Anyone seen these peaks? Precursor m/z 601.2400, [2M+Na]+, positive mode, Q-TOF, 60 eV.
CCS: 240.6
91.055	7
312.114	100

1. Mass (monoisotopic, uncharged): 289.1249
2. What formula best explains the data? C15H19N3OS
3. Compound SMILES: CC(C)c1ccc(C(=O)N(C)CCc2nccs2)nc1
